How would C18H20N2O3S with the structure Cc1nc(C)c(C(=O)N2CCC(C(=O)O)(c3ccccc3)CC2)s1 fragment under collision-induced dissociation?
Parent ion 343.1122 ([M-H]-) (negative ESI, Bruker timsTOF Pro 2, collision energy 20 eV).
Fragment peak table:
strong (>30%): 299.1218 [C17H19N2OS-]
medium (5-30%): 112.0223 [C5H6NS-] 186.0916 [C12H12NO-] 258.0949
weak (<5%): 181.0420
